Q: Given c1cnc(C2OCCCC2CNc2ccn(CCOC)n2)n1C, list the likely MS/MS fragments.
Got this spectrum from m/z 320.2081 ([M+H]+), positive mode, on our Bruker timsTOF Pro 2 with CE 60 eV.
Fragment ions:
83.0618:15 94.0471:12 95.0614:30 96.0689:19 107.0614:90 111.0562:14 120.0692:21 121.0772:78 122.0820:100 123.0913:12 133.0768:25 134.0842:13 147.0921:10 149.1083:39 167.1189:65 179.1185:11
